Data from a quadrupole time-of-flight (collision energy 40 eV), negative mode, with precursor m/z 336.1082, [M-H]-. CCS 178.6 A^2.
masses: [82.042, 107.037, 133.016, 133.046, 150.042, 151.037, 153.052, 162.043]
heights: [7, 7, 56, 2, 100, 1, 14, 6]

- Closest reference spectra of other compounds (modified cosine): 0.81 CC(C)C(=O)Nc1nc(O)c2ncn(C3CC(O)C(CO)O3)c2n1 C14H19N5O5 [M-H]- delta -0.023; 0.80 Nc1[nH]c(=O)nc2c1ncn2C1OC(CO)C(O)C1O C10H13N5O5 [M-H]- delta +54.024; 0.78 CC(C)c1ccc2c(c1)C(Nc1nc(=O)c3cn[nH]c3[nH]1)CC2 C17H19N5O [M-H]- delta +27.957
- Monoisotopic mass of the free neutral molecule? 337.1150
- Candidate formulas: C15H14F3N5O (+1.3 ppm), C17H20FNO3S (+2.0 ppm), C14H19ClF3N3O (-4.1 ppm), C15H19F4NOS (+9.3 ppm), C13H16FN7OS (+10.0 ppm); 61 CHNOPSFCl formulas within 10 ppm
- Deduce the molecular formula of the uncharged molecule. C15H14F3N5O
- Functional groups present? benzene ring; pyrazole; pyrimidine; trifluoromethyl
- SMILES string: CC(CNc1nc(=O)c2cn[nH]c2[nH]1)c1ccc(C(F)(F)F)cc1
